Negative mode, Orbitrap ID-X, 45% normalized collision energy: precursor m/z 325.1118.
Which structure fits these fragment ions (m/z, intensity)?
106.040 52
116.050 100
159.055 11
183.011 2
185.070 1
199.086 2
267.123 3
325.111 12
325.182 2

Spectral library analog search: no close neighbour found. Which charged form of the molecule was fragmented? [M-H]-. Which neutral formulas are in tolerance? C9H22N6O3S2 (-1.2 ppm), C17H18N4OS (-3.2 ppm), C11H17F3N4O4 (-3.4 ppm); 28 CHNOPSFCl formulas within 5 ppm. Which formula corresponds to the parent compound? C17H18N4OS. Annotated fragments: 159.055 C9H7N2O-, 116.050 C8H6N-.
